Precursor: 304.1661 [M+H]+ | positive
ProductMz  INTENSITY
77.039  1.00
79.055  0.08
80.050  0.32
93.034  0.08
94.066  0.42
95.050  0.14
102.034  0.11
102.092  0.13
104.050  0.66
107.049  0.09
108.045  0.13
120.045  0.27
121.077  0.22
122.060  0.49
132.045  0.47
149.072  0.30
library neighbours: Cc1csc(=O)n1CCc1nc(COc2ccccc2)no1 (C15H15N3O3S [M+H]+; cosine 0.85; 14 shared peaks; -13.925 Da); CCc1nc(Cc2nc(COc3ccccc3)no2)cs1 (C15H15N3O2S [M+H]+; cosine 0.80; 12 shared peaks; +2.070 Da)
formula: C16H21N3O3
fragments: 149.072 C8H9N2O+; 95.050 C6H7O+; 94.066 C6H8N+; 80.050 C5H6N+; 77.039 C6H5+
groups: amide; benzene ring
smiles: C(CNC(=O)C(C)(C)C)c1nc(COc2ccccc2)no1
instrument: Bruker timsTOF Pro 2
collision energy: 60 eV
ccs: 173.1
